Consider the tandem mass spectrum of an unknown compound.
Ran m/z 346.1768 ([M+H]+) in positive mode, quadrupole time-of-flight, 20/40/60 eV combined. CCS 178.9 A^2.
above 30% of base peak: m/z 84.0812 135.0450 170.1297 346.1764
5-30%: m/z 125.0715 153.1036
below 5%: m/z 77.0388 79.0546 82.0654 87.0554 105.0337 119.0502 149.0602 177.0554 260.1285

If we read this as [M+H]+, the neutral should be 346.1768 - 1.0073 = 345.1695 Da.
Mass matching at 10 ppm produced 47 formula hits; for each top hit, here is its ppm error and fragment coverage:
C11H23N9O2S -0.1 ppm, 100%
C18H23N3O4 +1.9 ppm, 100%
C13H24ClN7O2 +4.4 ppm, 100%
C12H24N7O3P +4.9 ppm, 100%
C16H20FN7O -5.3 ppm, 100%
Tied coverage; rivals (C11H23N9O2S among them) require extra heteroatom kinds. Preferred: C18H23N3O4, +1.9 ppm, RDBE 9.
Candidate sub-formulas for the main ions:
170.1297 C8H16N3O+, loss of C10H8O3
153.1036 C8H13N2O+, loss of C10H11NO3
135.0450 C8H7O2+, loss of C10H17N3O2; methylenedioxybenzyl or methoxybenzoyl
125.0715 C6H9N2O+, loss of C12H15NO3
87.0554 C3H7N2O+, loss of C15H17NO3
84.0812 C5H10N+, loss of C13H14N2O4; tetrahydropyridinium (piperidine type)
77.0388 C6H5+, loss of C12H19N3O4; phenyl
Result: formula C18H23N3O4, SMILES C1(N2CCNC2=O)CCN(C(=O)CCc2ccc3c(c2)OCO3)CC1
